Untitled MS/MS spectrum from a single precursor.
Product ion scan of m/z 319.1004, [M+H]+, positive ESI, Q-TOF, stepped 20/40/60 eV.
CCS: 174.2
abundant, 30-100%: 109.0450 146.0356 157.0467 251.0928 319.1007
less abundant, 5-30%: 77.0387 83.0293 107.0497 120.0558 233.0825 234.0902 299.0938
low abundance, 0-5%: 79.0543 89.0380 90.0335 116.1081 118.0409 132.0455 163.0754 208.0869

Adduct [M+H]+ -> M = 319.1004 - 1.0073 = 318.0931 Da
69 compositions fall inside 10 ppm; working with C15H12F2N4O2 (+0.9 ppm; RDBE 11).
Product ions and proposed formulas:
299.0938 C15H12FN4O2+, loss of hydrogen fluoride (FH)
251.0928 C14H11N4O+, loss of CH2F2O
233.0825 C14H9N4+, loss of CH4F2O2
157.0467 C8H7F2O+, loss of C7H6N4O
120.0558 C6H6N3+, loss of C9H7F2NO2
109.0450 C7H6F+, loss of C8H7FN4O2
77.0387 C6H5+, loss of C9H8F2N4O2; phenyl
Each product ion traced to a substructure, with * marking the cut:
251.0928 *c1cccc(CNC(=O)c2cnn3ncccc23)c1
157.0467 *Cc1cccc(OC(F)F)c1
120.0558 *c1cnn2ncccc12
77.0387 *c1cccc(*)c1
Identity: N-{[3-(difluoromethoxy)phenyl]methyl}pyrazolo[1,5-b]pyridazine-3-carboxamide, C15H12F2N4O2, structure c1c(CNC(=O)c2cnn3ncccc23)cccc1OC(F)F.
Heads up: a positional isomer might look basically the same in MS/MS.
